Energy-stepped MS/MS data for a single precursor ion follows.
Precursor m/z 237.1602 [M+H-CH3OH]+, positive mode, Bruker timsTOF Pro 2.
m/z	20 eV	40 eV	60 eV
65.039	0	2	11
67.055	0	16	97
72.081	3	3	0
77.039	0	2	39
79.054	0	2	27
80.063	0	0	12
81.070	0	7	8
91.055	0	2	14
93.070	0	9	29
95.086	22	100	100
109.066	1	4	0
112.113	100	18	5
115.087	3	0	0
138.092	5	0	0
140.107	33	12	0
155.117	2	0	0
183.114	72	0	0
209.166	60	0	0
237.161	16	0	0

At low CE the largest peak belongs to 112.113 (C7H14N+); by high CE, 95.086 (C7H11+) is largest.
1. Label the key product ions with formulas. 209.166 C12H21N2O+, 183.114 C9H15N2O2+, 140.107 C8H14NO+, 112.113 C7H14N+, 95.086 C7H11+, 93.070 C7H9+, 91.055 C7H7+, 80.063 C6H8+
2. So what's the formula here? C14H24N2O3
3. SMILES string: C=CC(C)NC(=O)NCC1(C(=O)OC)CCCCC1
